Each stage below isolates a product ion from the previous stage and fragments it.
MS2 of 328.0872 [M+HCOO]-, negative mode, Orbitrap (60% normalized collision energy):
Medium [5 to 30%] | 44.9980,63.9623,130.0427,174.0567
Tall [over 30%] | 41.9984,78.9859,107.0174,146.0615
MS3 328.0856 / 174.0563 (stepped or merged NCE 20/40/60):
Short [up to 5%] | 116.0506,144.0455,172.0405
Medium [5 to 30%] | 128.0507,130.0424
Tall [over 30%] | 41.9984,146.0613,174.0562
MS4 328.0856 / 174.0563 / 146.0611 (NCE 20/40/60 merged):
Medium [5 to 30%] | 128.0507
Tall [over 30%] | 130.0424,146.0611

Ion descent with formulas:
C14H18NO6S-, minus C4H10O4S gives C10H8NO2-, minus CO gives C9H8NO-
1. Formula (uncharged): C13H17NO4S
2. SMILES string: c1cccc2c1C(NC(=O)C(C)S(C)(=O)=O)C(O)C2
